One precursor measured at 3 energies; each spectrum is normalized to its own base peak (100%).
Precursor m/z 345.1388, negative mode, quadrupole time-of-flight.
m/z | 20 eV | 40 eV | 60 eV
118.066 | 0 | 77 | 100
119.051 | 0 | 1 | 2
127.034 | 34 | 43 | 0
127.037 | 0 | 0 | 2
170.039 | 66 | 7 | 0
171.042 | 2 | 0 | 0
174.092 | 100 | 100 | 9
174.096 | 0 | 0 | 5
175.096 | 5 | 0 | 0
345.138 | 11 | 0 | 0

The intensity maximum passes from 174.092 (C11H12NO-) at low energy to 118.066 (C8H8N-) at high energy.
Which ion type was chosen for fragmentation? [M-H]-
Product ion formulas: 174.092 C11H12NO-, 170.039 C6H8N3OS-, 127.034 C5H7N2S-, 118.066 C8H8N-
Proposed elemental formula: C17H22N4O2S
Structure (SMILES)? N(Cc1scnc1C)C(=O)NC(C)c1ccc(NC(=O)CC)cc1
